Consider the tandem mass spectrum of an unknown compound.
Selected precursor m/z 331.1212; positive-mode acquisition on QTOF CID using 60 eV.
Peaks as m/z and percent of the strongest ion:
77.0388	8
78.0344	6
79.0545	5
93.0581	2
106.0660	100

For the [M+H]+ case the neutral comes to 331.1212 - 1.0073 = 330.1139 Da.
How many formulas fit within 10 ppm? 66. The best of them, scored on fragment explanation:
C18H19ClN2O2 +1.3 ppm, 100%
C13H20Cl2N6 +3.9 ppm, 100%
C24H14N2 -5.4 ppm, 100%
NOTE: C18H19ClN2O2 and C24H14N2 tie on coverage -> reporting C18H19ClN2O2 (+1.3 ppm, RDBE 10)
Here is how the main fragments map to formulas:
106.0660 C7H8N+, loss of C11H12ClNO2
79.0545 C6H7+, loss of C12H13ClN2O2
78.0344 C5H4N+, loss of C13H16ClNO2
77.0388 C6H5+, loss of C12H15ClN2O2; phenyl
These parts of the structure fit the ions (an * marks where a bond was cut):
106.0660 *CCc1ccncc1
79.0545 *c1ccc(*)cc1
78.0344 *c1ccncc1
77.0388 *c1ccc(*)cc1
Answer: C18H19ClN2O2, O=C(CCc1ccncc1)N1CCC(O)C1c1ccc(Cl)cc1
